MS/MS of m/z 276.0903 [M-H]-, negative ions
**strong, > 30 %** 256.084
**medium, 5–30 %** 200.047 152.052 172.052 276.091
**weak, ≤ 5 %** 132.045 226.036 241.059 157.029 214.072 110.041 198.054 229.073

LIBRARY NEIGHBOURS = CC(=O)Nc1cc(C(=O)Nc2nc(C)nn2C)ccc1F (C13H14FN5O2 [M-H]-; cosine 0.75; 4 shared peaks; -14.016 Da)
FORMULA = C12H12FN5O2
SMILES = n1cnc(NC(=O)c2cc(NC(C)=O)ccc2F)n1C
INSTRUMENT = Bruker timsTOF Pro 2
COLLISION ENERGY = 20 eV
CCS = 165.1
